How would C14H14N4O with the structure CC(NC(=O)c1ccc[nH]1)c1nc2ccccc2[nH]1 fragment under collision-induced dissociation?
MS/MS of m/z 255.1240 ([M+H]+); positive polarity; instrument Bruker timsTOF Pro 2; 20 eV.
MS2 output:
M/Z  intensity [%]  Ion
94.0292  4  C5H4NO+
145.0764  100  C9H9N2+
162.1032  87  C9H12N3+
188.0829  8  C10H10N3O+
255.1244  15  C14H15N4O+
